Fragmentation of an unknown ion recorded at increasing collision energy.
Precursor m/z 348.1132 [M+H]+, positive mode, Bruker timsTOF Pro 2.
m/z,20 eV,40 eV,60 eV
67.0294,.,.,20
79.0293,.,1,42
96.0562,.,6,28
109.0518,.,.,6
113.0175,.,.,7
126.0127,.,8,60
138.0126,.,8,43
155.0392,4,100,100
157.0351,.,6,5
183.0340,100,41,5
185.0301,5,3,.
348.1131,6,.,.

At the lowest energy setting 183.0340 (C6H7N4OS+) is the base peak; at the highest, 155.0392 (C5H7N4S+) is.
Question: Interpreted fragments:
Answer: 183.0340 C6H7N4OS+, 155.0392 C5H7N4S+, 138.0126 C5H4N3S+, 126.0127 C4H4N3S+, 96.0562 C4H6N3+, 79.0293 C4H3N2+
Question: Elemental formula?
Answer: C15H17N5O3S
Question: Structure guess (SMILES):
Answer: Nc1cc(N)nc(SCC(=O)Nc2ccc3c(c2)OCCCO3)n1
Question: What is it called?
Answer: 2-[(4,6-diaminopyrimidin-2-yl)sulfanyl]-N-(3,4-dihydro-2H-1,5-benzodioxepin-7-yl)acetamide
